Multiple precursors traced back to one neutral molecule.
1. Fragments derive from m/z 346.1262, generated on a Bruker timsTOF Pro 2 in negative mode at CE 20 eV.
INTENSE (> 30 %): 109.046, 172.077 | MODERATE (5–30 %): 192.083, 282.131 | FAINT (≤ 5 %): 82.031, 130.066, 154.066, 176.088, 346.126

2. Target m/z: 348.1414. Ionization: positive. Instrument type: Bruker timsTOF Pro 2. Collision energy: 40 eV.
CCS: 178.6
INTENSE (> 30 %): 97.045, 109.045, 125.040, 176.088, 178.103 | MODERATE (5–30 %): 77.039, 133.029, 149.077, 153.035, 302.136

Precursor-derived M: 347.1335 from 346.1262 as [M-H]-; 347.1341 from 348.1414 as [M+H]+.
1. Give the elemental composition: C19H19F2NO3
2. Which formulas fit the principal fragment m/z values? from the [M-H]- precursor, 192.083 C11H11FNO-, 172.077 C11H10NO-, 109.046 C7H6F-
3. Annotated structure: O=C(O)C(c1ccccc1F)N1CCC(O)(Cc2ccc(F)cc2)C1
4. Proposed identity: 2-(2-fluorophenyl)-2-{3-[(4-fluorophenyl)methyl]-3-hydroxypyrrolidin-1-yl}acetic acid
